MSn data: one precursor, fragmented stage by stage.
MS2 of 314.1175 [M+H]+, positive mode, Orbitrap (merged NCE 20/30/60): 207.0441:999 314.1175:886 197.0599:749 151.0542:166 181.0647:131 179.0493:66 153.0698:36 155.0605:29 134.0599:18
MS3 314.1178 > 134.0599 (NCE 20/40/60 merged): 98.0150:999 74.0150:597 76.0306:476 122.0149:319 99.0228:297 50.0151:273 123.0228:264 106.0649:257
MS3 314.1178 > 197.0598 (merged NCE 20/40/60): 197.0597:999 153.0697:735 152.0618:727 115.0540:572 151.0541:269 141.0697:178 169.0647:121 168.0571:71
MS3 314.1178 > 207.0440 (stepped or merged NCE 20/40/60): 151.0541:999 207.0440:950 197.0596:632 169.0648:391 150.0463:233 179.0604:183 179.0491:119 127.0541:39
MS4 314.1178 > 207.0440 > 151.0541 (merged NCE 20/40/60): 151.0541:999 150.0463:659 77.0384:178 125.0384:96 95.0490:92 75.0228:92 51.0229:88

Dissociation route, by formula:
C21H16NO2+ -(C13H8O)-> C8H8NO+
C21H16NO2+ -(C7H9N)-> C14H7O2+ -(C2O2)-> C12H7+
Based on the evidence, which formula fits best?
C21H15NO2
What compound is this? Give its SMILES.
Cc1ccc(NC(=O)c2cccc3c2-c2ccccc2C3=O)cc1
Which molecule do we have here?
n-(4-methylphenyl)-9-oxo-9h-fluorene-4-carboxamide
